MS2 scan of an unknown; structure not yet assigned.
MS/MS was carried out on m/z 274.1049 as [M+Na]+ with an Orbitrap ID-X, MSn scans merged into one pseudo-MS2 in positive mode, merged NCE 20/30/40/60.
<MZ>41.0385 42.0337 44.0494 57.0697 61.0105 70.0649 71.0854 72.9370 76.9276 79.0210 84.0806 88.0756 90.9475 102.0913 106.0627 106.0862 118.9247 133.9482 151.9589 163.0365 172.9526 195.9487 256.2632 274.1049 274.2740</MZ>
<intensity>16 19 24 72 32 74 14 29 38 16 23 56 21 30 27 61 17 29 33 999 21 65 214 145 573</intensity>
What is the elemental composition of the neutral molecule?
C13H17NO4
Suggested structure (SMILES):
Cc1cc(C)c(C(=O)N2CCCCC2C(=O)O)o1
